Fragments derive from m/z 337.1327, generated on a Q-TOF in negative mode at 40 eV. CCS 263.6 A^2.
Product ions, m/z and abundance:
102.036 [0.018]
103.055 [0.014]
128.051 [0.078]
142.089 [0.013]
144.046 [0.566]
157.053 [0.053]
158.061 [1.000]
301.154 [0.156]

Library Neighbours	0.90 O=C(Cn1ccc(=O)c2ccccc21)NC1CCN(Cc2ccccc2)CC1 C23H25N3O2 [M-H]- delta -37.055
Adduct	[M+Cl]-
Candidate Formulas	C9H24ClFN6O2 (-0.1 ppm), C17H22N2O3 (+0.8 ppm), C10H22N8OS (-1.4 ppm), C11H23N6O2P (+4.3 ppm), C15H21F3N2O (+8.9 ppm); 21 CHNOPSFCl formulas within 10 ppm
Formula	C17H22N2O3
Fragments	301.154 C17H21N2O3-; 158.061 C10H8NO-; 144.046 C9H6NO-; 128.051 C9H6N-
Name	N-(3-hydroxy-2,3-dimethylbutan-2-yl)-2-(4-oxo-1,4-dihydroquinolin-1-yl)acetamide
Smiles	CC(C)(O)C(C)(C)NC(=O)Cn1ccc(=O)c2ccccc21
